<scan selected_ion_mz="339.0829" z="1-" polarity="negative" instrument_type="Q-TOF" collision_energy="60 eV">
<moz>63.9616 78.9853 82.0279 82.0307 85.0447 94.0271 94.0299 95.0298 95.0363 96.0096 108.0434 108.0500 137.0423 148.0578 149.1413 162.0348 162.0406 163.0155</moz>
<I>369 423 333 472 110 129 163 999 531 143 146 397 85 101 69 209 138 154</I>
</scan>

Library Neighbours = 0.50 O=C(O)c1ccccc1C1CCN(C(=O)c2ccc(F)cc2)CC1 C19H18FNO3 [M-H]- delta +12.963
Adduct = [M-H]-
Candidate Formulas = C10H21ClN6OS2 (-1.5 ppm), C15H17FN2O4S (+2.6 ppm), C8H17F4N4O4P (-6.4 ppm), C16H18FO5P (+7.6 ppm), C15H14F2N2O5 (+9.1 ppm); 98 CHNOPSFCl formulas within 10 ppm
Formula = C15H17FN2O4S
Fragments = 108.0500 C3H10NOS-, 95.0298 C6H4F-, 82.0279 C4H4NO-, 78.9853 CH3O2S-, 63.9616 O2S-
Rdbe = 8
Name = N-[1-(4-fluorophenyl)ethyl]-2-[(5-methyl-1,2-oxazol-3-yl)methanesulfonyl]acetamide
Smiles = Cc1cc(CS(=O)(=O)CC(=O)NC(C)c2ccc(F)cc2)no1
